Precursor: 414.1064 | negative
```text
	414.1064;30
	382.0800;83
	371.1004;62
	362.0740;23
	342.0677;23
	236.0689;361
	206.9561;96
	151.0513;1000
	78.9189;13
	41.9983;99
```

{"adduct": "[M-H]-", "formula": "C21H16F3N3O3", "fragments": "236.0689 C13H9F3N-, 151.0513 C7H7N2O2-, 41.9983 CNO-", "diagnostic_ions": "41.9983 = cyanate", "name": "S1P1 Agonist III", "smiles": "COc1ccncc1C(=O)NC(=O)Nc1ccc(-c2ccccc2)c(C(F)(F)F)c1", "instrument": "Orbitrap ID-X", "collision_energy": "20% (normalized)"}
